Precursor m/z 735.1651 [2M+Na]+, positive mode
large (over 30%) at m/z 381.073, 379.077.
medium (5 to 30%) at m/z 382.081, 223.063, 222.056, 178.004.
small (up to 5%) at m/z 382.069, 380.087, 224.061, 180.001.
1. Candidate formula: C15H18ClFN4OS
2. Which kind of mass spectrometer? Bruker timsTOF Pro 2
3. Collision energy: stepped 20/40/60 eV
4. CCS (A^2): 260.1
